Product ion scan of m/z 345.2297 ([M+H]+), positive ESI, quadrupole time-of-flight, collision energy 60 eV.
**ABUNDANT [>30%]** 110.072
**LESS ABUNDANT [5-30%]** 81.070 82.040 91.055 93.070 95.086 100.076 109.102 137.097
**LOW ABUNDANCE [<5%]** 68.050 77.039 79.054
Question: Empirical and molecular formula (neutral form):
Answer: C19H28N4O2
Question: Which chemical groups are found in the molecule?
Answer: amide; methoxy; pyrrolidine
Question: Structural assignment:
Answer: C1CCn2c1nnc2C1CC(OC)CN1C(=O)C=C1CCC(C)CC1
